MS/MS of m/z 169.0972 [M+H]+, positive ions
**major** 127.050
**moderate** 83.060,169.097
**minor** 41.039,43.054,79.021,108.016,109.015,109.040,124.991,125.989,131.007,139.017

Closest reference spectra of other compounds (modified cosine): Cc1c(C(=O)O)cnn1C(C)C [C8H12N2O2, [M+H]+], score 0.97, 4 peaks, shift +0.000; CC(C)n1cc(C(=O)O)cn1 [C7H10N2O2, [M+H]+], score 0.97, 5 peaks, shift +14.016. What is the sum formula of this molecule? C8H12N2O2. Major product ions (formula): 127.050 C5H7N2O2+, 83.060 C4H7N2+. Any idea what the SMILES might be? Cc1nn(C(C)C)cc1C(=O)O. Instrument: Orbitrap ID-X. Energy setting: 20% (normalized).
